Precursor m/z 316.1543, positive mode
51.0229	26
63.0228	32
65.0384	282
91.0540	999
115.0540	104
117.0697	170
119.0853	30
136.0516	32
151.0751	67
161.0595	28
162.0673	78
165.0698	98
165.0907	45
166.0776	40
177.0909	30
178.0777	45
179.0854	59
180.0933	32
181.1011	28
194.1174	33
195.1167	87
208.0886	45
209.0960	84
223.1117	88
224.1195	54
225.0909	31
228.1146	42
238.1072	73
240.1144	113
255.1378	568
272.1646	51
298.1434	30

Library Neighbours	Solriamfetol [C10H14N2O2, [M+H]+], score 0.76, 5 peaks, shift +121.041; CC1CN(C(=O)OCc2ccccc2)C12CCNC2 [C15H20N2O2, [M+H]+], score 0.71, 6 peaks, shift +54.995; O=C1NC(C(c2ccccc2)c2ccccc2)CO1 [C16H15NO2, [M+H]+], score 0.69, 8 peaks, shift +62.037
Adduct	[M+H]+
Neutral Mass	315.1471
Candidate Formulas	C18H21NO4 (-0.1 ppm), C11H18F5N5 (-3.8 ppm), C19H22FNS (+4.2 ppm); 18 CHNOPSFCl formulas within 5 ppm
Formula	C18H21NO4
Precursor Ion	C18H22NO4+
Neutral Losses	CO2 (carbon dioxide) to 272.1646; C6H6 (benzene) to 238.1072
Diagnostic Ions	91.0540 = benzyl/tropylium
Smiles	COc1ccc(CCNC(=O)OCc2ccccc2)cc1OC
Instrument	Orbitrap ID-X, MSn scans merged into one pseudo-MS2
Collision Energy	NCE 15/20/40/60 merged
